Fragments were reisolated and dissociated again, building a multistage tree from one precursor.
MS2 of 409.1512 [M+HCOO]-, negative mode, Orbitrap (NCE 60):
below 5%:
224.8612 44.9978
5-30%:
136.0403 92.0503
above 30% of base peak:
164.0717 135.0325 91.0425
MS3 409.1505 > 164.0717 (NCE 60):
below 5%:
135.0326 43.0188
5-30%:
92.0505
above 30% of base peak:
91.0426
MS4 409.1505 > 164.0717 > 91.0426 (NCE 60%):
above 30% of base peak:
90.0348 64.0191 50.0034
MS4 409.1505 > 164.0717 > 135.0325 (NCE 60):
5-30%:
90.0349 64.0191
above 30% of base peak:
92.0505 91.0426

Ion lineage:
C21H21N4O5- -(C12H11N3O3)-> C9H10NO2- -(C3H5O2)-> C6H5N-
C21H21N4O5- -(C12H11N3O3)-> C9H10NO2- -(C2H5)-> C7H5NO2-
1. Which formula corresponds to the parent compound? C20H20N4O3
2. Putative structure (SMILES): CCOC(=O)c1ccc(NC(=O)NCc2ccc(-n3cccn3)cc2)cc1
